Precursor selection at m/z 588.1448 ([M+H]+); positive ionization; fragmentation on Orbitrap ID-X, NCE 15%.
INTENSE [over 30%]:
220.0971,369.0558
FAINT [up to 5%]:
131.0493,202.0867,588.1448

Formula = C32H27Cl2N3O4
Class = Azoles / Pyrazoles
Smiles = COc1ccc2cc(-c3cc(-c4cc(Cl)cc(Cl)c4)nn3C(C)c3ccc(C(=O)NCCC(=O)O)cc3)ccc2c1
